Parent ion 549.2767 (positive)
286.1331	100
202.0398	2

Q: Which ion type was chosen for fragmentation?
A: [2M+Na]+
Q: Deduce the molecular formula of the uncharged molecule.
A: C14H18FN3O
Q: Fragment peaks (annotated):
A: 286.1331 C14H18FN3NaO+
Q: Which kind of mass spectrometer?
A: Bruker timsTOF Pro 2
Q: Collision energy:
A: stepped 20/40/60 eV
Q: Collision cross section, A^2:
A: 238.4
